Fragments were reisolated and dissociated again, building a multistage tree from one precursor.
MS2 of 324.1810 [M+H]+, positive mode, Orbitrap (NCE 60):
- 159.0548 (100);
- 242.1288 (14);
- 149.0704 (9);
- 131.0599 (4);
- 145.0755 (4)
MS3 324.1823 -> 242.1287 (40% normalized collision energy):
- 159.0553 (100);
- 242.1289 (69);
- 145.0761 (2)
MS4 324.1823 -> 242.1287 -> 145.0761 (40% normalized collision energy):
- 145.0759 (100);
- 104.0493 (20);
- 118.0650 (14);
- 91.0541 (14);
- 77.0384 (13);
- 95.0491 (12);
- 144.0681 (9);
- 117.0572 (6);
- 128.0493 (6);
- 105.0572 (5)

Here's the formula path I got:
C18H22N5O+ -(C4H6N2)-> C14H16N3O+ -(C5H7NO)-> C9H9N2+
formula	C18H21N5O
smiles	Cc1nccn1CC1CCCN1C(=O)c1ccc2c(c1)ncn2C
